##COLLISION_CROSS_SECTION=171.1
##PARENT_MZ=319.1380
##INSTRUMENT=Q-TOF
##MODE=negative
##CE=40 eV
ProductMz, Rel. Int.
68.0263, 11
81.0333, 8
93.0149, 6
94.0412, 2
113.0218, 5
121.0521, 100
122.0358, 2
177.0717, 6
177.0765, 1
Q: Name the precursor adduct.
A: [M-H]-
Q: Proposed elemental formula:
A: C16H18F2N4O
Q: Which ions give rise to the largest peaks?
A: 121.0521 C5H5N4-, 93.0149 C6H2F-, 68.0263 C2H2N3-
Q: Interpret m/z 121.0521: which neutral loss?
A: C11H12F2O
Q: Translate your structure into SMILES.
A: O=C(CCc1nnc[nH]1)NC1(c2ccc(F)cc2F)CCCC1
